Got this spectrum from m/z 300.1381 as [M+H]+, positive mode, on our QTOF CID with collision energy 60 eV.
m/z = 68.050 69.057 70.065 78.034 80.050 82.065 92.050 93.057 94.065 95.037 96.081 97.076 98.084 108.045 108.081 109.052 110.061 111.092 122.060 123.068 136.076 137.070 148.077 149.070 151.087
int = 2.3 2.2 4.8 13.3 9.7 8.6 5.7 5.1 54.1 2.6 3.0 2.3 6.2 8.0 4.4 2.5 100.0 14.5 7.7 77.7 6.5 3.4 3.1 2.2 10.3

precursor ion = C13H22N3O3S+
fragments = 151.087 C8H11N2O+; 123.068 C7H9NO+; 111.092 C6H11N2+; 110.061 C6H8NO+; 94.065 C6H8N+; 82.065 C5H8N+; 80.050 C5H6N+; 78.034 C5H4N+
formula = C13H21N3O3S
rdbe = 5
smiles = Cn1ccc(CN2CCCN(S(C)(=O)=O)CC2)cc1=O
